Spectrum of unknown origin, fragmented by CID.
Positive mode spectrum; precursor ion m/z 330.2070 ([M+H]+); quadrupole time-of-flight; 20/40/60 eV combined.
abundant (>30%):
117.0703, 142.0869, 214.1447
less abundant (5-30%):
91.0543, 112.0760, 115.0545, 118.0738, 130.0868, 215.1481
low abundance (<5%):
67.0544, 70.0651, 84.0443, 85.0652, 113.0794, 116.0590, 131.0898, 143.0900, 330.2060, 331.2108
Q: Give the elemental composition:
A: C20H27NO3
Q: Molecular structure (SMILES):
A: O=C(CCOC1CCOCC1)N(C1CC1)C1CCc2ccccc21
